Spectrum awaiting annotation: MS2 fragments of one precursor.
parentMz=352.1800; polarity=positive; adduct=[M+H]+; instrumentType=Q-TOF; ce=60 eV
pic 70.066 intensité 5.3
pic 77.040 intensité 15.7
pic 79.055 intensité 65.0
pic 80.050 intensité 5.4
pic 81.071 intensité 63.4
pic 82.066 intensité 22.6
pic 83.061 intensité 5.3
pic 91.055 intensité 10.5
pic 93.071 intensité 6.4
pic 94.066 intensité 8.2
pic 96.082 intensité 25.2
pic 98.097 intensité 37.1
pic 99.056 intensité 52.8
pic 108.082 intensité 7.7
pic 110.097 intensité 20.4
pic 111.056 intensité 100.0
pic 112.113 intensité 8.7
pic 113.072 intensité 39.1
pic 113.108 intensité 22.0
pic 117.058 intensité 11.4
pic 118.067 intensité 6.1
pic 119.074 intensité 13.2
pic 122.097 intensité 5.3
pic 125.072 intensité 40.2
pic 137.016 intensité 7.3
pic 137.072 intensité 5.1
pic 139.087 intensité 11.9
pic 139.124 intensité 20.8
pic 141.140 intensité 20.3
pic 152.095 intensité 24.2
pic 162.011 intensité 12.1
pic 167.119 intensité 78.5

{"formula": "C18H26ClN3O2", "smiles": "c1(C(CNC(=O)N2CCC3CCC(C2)N3C)OC)ccc(Cl)cc1"}
